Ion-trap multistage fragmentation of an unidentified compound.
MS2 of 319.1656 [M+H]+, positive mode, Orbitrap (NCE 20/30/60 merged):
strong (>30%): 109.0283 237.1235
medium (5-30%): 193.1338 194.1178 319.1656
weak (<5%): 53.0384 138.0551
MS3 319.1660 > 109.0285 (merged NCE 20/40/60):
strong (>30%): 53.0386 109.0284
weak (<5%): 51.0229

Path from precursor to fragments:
C17H23N2O4+ -(C11H18N2O2)-> C6H5O2+
Q: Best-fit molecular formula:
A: C17H22N2O4
Q: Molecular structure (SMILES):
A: Cc1ccc(C(=O)NCC(C)(C)CNC(=O)c2ccc(C)o2)o1
